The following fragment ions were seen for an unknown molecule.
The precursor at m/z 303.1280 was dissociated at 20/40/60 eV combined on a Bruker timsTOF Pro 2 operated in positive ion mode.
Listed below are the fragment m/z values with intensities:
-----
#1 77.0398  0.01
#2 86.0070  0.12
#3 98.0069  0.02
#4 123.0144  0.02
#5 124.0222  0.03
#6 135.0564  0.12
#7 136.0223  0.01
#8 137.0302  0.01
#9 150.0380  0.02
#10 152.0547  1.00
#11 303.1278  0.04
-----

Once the [M+H]+ adduct is accounted for, M = 303.1280 - 1.0073 = 302.1207 Da.
Accurate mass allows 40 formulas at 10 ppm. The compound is C15H18N4OS (+2.0 ppm, 9 rings plus double bonds).
Proposed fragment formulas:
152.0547 C8H10NS+, loss of C7H9N3O
135.0564 C7H7N2O+, loss of C8H12N2S
124.0222 C6H6NS+, loss of C9H13N3O
86.0070 C3H4NS+, loss of C12H15N3O
Structure: O=C(NC1(c2nccs2)CCCC1)c1cc(C2CC2)[nH]n1 (C15H18N4OS).
